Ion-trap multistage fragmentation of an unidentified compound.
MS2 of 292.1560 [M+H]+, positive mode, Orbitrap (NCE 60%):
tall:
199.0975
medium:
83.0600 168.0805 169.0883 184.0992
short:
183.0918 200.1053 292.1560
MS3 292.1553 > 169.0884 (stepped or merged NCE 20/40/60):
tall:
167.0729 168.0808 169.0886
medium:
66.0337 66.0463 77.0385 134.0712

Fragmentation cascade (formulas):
C17H18N5+ -(C5H7N4)-> C12H11N+
Q: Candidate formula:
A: C17H17N5
Q: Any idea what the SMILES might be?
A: Cc1cc(N)nc(Nc2ccc(Nc3ccccc3)cc2)n1
